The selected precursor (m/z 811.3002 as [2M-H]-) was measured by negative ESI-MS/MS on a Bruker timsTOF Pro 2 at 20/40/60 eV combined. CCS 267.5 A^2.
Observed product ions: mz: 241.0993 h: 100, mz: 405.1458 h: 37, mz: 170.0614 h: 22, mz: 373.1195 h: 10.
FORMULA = C23H22N2O5
SMILES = COC(=O)C(NC(=O)CCNC(=O)c1ccc2ccccc2c1)c1ccc(O)cc1
NAME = methyl 2-(4-hydroxyphenyl)-2-{3-[(naphthalen-2-yl)formamido]propanamido}acetate
